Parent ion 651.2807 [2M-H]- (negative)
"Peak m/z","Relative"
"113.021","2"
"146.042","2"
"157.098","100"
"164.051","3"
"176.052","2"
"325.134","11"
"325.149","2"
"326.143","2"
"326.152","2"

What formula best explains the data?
C16H20F2N2O3
Deduced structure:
c1c(F)ccc(F)c1CCC(=O)N1CCC(C)(NCC(=O)O)C1
Instrument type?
Bruker timsTOF Pro 2
Collision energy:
60 eV
Collision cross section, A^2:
242.6
